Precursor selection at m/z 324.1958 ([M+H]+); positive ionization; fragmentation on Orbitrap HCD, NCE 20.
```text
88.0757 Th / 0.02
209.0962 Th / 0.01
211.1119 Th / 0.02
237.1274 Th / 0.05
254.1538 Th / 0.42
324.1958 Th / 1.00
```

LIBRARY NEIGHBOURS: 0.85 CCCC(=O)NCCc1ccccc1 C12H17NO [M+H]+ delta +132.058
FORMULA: C21H25NO2
FRAGMENTS: 254.1538 C17H20NO+, 237.1274 C17H17O+
SMILES: CCCC(=O)N1CCc2c(-c3ccc(OC)cc3)cccc2C1C
NAME: 1-[5-(4-METHOXYPHENYL)-1-METHYL-1,2,3,4-TETRAHYDROISOQUINOLIN-2-YL]BUTAN-1-ONE
